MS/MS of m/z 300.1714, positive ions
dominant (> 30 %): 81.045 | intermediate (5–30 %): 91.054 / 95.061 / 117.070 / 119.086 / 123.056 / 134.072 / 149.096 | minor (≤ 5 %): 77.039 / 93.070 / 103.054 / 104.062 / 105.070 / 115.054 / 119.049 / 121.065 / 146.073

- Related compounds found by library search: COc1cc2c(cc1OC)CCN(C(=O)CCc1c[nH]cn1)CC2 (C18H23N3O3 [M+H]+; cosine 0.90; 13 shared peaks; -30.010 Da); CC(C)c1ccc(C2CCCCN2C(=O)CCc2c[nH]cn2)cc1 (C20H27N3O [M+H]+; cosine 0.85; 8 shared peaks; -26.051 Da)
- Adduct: [M+H]+
- Mass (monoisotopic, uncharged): 299.1634
- Formula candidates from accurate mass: C11H27Cl2N5 (-0.8 ppm), C17H21N3O2 (+2.5 ppm), C16H26ClNO2 (-3.6 ppm), C11H23F2N3O4 (-5.1 ppm), C14H25N3O2S (-8.8 ppm); 22 CHNOPSFCl formulas within 10 ppm
- Which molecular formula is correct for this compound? C17H21N3O2
- What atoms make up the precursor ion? C17H22N3O2+
- Which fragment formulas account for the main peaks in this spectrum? 149.096 C10H13O+; 123.056 C6H7N2O+; 95.061 C5H7N2+; 91.054 C7H7+; 81.045 C4H5N2+
- Canonical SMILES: COc1ccc2c(c1)CCN(C(=O)CCc1ncc[nH]1)CC2
- Instrument: Bruker timsTOF Pro 2
- CE: 60 eV
- CCS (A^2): 165.2
